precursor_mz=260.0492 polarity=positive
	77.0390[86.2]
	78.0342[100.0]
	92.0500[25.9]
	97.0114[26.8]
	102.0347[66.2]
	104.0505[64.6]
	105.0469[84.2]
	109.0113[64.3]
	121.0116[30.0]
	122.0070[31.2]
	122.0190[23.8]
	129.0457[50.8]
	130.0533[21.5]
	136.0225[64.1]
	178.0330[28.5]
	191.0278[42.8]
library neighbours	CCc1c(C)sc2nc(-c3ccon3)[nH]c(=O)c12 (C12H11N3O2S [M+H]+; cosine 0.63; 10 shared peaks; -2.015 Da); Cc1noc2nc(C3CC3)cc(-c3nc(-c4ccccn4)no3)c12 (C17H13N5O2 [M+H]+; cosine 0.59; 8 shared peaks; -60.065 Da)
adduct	[M+H]+
formula	C12H9N3O2S
fragments	191.0278 C9H7N2OS+
name	10-(1,2-oxazol-3-yl)-7-thia-9,11-diazatricyclo[6.4.0.0,2,6]dodeca-1(8),2(6),9-trien-12-one
smiles	O=c1[nH]c(-c2ccon2)nc2sc3c(c12)CCC3
instrument	Bruker timsTOF Pro 2
collision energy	60 eV
ccs	151.6
